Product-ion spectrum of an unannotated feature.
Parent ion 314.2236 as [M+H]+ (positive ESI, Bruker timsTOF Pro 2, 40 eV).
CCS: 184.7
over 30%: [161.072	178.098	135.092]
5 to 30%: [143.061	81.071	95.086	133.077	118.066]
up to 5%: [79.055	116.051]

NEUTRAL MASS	313.2154
PRECURSOR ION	C19H28N3O+
FRAGMENTS	178.098 C9H12N3O+; 161.072 C9H9N2O+; 143.061 C9H7N2+; 135.092 C8H11N2+; 81.071 C6H9+
FORMULA	C19H27N3O
RDBE	8
GROUPS	aniline nitrogen, urea, benzene ring
SMILES	NC(=O)N1CCc2ccc(NC3CCC4(CCCC4)CC3)cc21
